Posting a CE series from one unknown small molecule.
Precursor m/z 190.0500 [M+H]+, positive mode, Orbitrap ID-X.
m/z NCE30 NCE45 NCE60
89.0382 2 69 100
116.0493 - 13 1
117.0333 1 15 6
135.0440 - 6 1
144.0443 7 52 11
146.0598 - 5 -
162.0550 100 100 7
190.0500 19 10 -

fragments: 162.0550 C9H8NO2+; 144.0443 C9H6NO+; 116.0493 C8H6N+
formula: C10H7NO3
smiles: O=C(O)c1cc2ccccc2c(=O)[nH]1
